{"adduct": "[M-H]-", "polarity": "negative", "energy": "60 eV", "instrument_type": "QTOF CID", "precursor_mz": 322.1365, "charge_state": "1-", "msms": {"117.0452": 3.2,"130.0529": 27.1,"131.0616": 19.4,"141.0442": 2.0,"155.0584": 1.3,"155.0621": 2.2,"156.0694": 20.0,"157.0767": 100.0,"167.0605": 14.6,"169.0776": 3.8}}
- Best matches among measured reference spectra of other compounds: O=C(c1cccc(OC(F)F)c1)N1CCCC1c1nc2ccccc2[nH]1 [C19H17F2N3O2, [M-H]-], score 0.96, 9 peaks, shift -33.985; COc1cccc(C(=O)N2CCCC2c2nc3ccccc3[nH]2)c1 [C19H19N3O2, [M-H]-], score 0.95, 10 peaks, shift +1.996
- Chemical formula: C19H18FN3O
- Annotated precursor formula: C19H17FN3O-
- Peak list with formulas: 169.0776 C11H9N2-, 167.0605 C11H7N2-, 157.0767 C10H9N2-, 156.0694 C10H8N2-, 131.0616 C8H7N2-, 130.0529 C8H6N2-, 117.0452 C7H5N2-
- Compute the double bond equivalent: 12
- What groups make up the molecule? amide; benzene ring; pyrrolidine; imidazole; aryl fluoride
- Molecular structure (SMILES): Cc1ccc(C(=O)N2CCCC2c2nc3ccccc3[nH]2)cc1F
- Name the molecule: 2-[1-(3-fluoro-4-methylbenzoyl)pyrrolidin-2-yl]-1H-1,3-benzodiazole
